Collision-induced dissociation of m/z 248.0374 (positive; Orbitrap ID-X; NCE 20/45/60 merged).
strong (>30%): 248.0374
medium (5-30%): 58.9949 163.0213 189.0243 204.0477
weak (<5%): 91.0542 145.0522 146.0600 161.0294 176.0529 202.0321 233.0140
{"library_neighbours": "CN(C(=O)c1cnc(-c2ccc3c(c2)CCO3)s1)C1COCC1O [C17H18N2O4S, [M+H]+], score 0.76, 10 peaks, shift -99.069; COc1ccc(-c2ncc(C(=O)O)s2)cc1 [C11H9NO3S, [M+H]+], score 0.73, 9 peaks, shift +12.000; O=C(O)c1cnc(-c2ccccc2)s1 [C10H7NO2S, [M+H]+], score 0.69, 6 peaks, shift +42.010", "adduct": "[M+H]+", "formula": "C12H9NO3S", "fragments": "204.0477 C11H10NOS+; 189.0243 C10H7NOS+; 91.0542 C7H7+", "smiles": "O=C(O)c1cnc(-c2ccc3c(c2)CCO3)s1"}
